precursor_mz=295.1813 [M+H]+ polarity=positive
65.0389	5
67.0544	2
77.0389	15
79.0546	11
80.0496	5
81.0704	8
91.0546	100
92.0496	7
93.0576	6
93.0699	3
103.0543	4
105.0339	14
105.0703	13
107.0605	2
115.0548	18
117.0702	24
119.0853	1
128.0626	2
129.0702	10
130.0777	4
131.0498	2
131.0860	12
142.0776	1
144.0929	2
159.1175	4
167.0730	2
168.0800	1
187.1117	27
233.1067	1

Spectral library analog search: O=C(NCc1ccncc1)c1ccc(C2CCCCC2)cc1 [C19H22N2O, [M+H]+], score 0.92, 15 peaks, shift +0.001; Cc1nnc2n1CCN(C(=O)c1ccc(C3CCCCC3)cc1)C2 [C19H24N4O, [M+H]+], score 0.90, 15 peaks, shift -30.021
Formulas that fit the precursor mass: C19H22N2O (+2.8 ppm), C14H22F4N2 (+7.2 ppm), C15H28ClFO2 (-7.4 ppm); 14 CHNOPSFCl formulas within 10 ppm
Assigned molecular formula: C19H22N2O
Major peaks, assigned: 187.1117 C13H15O+, 131.0860 C10H11+, 117.0702 C9H9+, 115.0548 C9H7+, 105.0703 C8H9+, 105.0339 C7H5O+, 91.0546 C7H7+, 77.0389 C6H5+
Identify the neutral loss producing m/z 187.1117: C6H8N2
Which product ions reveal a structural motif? 105.0339 = benzoyl; 91.0546 = benzyl/tropylium; 77.0389 = phenyl
Can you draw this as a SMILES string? O=C(NCc1cccnc1)c1ccc(C2CCCCC2)cc1
Instrument: Bruker timsTOF Pro 2
Which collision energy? 60 eV
Collision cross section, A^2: 187.4
